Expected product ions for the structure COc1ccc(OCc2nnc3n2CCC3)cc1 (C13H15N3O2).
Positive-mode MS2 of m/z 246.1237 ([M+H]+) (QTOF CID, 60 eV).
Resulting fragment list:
strong (>30%): 123.0795 95.0480 [C6H7O+]
medium (5-30%): 122.0720 [C6H8N3+] 108.0561 [C5H6N3+] 94.0652 80.0499 68.0495 66.0342
weak (<5%): 93.0573 82.0527 81.0443 77.0388 [C6H5+]
Ion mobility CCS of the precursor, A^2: 158.7
